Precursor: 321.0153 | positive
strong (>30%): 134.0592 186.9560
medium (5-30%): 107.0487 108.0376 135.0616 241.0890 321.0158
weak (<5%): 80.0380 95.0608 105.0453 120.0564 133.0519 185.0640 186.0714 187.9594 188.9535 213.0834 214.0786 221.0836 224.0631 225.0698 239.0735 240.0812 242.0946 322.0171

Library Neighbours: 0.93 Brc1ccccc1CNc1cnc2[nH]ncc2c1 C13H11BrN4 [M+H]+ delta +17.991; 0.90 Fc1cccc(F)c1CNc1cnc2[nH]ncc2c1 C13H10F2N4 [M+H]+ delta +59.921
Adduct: [M+H]+
Neutral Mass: 320.0073
Formula: C13H10BrFN4
Fragments: 241.0890 C13H10FN4+, 186.9560 C7H5BrF+, 134.0592 C6H6N4+, 108.0376 C7H5F+
Rdbe: 10
Smiles: Fc1cccc(CNc2cnc3[nH]ncc3c2)c1Br
Instrument: Bruker timsTOF Pro 2
Collision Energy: 40 eV
Ccs: 164.1
